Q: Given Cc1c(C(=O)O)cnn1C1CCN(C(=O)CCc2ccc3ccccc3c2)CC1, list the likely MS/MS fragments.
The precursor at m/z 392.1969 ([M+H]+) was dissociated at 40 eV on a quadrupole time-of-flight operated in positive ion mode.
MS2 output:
84.081 → 70 [C5H10N+], 109.040 → 4 [C5H5N2O+], 115.055 → 4, 141.071 → 100 [C11H9+], 155.086 → 21 [C12H11+], 183.081 → 14 [C13H11O+], 210.125 → 40 [C10H16N3O2+]
Ion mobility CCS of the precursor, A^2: 189.0
